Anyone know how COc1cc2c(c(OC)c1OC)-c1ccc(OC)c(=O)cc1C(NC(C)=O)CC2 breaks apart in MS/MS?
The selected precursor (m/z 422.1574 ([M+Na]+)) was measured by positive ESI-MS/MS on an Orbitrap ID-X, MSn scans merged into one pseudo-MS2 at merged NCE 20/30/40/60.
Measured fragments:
- > 30 %: 422.1579 [C22H25NNaO6+]
- 5–30 %: 107.0488 [C7H7O+]	205.1097 [C12H15NO2+]	394.1628 [C21H25NNaO5+]
